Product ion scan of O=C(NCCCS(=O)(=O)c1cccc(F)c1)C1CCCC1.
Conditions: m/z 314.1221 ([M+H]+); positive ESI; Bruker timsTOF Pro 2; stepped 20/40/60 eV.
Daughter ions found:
minor, <5%: m/z 69.070
moderate, 5-30%: m/z 314.123; 201.039; 158.992; 142.997; 97.065; 95.029
major, >30%: m/z 218.066
Ion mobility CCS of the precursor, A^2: 171.7
